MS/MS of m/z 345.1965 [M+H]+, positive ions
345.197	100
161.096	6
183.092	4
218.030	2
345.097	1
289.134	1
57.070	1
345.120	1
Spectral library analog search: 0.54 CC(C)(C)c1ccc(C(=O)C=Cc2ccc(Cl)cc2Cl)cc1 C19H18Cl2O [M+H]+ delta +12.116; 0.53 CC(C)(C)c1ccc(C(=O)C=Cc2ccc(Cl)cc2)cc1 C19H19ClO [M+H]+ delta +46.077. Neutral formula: C23H24N2O. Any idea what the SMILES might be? CC(C)(C)c1ccc(C(=O)Nc2ccc(Nc3ccccc3)cc2)cc1. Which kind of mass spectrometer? Orbitrap ID-X. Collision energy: NCE 20%.
